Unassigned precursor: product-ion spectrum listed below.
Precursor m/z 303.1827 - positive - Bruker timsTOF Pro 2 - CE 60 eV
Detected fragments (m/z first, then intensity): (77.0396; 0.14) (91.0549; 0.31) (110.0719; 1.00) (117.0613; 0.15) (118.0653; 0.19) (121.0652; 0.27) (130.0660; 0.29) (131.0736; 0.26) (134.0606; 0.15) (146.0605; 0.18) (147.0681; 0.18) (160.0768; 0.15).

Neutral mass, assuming [M+H]+: 303.1827 - 1.0073 = 302.1754 Da.
10 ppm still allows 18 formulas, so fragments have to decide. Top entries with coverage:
C9H22N10S +1.5 ppm, 76%
C16H22N4O2 +3.8 ppm, 96%
C11H20F2N8 -8.2 ppm, 77%
C9H19FN10O +8.9 ppm, 81%
Given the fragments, C16H22N4O2 is the most plausible formula (+3.8 ppm; RDBE 8).
Fragments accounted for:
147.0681 C7H7N4+, loss of C9H16O2
146.0605 C9H8NO+, loss of C7H15N3O
134.0606 C8H8NO+, loss of C8H15N3O
131.0736 C9H9N+, loss of C7H14N3O2
130.0660 C9H8N+, loss of C7H15N3O2
121.0652 C8H9O+, loss of C8H14N4O
118.0653 C8H8N+, loss of C8H15N3O2
110.0719 C5H8N3+, loss of C11H15NO2
91.0549 C7H7+, loss of C9H16N4O2; benzyl/tropylium
Parts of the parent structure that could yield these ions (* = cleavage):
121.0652 *C(*)c1cccc(OC)c1
110.0719 *C(C)c1nc(C)n[nH]1
Structure: COc1cccc(C2CN(C(C)c3nc(C)n[nH]3)CCO2)c1 (C16H22N4O2).
